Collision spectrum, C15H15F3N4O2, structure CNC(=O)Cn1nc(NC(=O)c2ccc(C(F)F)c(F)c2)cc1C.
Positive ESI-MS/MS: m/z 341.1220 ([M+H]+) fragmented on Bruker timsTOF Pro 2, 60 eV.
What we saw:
Tall [above 30% of base peak]: 145.026 [C7H4F3+] 173.021 [C8H4F3O+]
Medium [5-30%]: 252.074 [C12H9F3N3+] 109.045 [C7H6F+]
Short [below 5%]: 125.020 [C7H3F2+] 159.042 172.037 [C8H5F3N+] 111.056 95.030 [C6H4F+]
Collision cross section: 182.3
